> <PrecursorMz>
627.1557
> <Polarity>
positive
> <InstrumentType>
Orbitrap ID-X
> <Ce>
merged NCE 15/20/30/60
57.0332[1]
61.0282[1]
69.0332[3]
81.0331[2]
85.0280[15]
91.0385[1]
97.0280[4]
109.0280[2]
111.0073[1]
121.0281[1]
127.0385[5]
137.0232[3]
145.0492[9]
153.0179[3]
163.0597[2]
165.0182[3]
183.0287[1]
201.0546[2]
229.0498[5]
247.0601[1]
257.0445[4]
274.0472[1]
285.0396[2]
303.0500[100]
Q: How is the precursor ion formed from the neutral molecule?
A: [M+H]+
Q: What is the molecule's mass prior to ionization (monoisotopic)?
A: 626.1483
Q: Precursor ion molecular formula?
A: C27H31O17+
Q: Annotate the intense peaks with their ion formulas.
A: 303.0500 C15H11O7+; 145.0492 C6H9O4+; 85.0280 C4H5O2+
Q: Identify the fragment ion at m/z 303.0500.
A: C15H11O7+
Q: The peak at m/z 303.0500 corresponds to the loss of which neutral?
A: C12H20O10
Q: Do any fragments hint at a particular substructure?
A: 153.0179 = flavonoid A-ring RDA ion (1,3A+)
Q: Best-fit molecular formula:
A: C27H30O17
Q: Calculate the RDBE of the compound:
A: 13
Q: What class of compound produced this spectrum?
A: Flavonoid glycosides
Q: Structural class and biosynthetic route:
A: Shikimates and Phenylpropanoids; Flavonoids
Q: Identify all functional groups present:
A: phenol, alcohol, glycoside, benzene ring
Q: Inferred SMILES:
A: Oc1cc(O)c2c(=O)c(OC3OC(CO)C(OC4OC(CO)C(O)C(O)C4O)C(O)C3O)c(-c3ccc(O)c(O)c3)oc2c1
